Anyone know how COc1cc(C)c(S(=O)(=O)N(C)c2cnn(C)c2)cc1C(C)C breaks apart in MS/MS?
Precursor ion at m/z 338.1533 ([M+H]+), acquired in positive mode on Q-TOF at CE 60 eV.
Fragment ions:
Weak [<5%]:
81.045	115.054	116.063	117.070
Medium [5-30%]:
69.045	91.054	93.045	96.056	105.070	133.065
Strong [>30%]:
83.061	110.072
CCS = 186.6
